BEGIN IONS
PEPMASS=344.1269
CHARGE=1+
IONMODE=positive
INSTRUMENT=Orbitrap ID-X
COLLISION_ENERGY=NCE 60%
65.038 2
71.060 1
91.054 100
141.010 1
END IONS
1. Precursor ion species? [M+H]+
2. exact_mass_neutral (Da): 343.1200
3. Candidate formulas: C12H23FNO7P (0.0 ppm), C17H18ClN5O (-1.1 ppm), C9H20Cl2FN9 (-1.9 ppm), C11H22FN3O6S (-5.0 ppm); 34 CHNOPSFCl formulas within 5 ppm
4. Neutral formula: C17H18ClN5O
5. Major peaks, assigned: 91.054 C7H7+
6. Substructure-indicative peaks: 91.054 = benzyl/tropylium
7. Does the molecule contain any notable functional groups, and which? benzene ring, aryl chloride
8. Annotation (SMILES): CCn1nnnc1NCc1cc(Cl)ccc1OCc1ccccc1
